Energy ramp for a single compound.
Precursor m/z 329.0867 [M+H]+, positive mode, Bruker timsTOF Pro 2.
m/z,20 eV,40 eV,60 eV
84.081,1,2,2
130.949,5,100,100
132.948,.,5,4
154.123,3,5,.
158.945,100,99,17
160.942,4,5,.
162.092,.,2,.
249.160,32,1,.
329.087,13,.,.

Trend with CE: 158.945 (C5H4BrO+) dominant early, 130.949 (C4H4Br+) dominant late.
formula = C14H21BrN2O2
smiles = CC(C)C(=O)NC1CCCN(Cc2ccc(Br)o2)C1
name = N-{1-[(5-bromofuran-2-yl)methyl]piperidin-3-yl}-2-methylpropanamide
